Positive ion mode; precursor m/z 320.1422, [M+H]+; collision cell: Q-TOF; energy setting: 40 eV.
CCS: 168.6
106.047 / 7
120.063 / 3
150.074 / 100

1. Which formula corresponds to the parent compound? C13H19F2N3O4
2. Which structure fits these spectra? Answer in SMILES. COC1(c2nnc(CN3CCOCC(F)(F)C3)o2)CCOC1
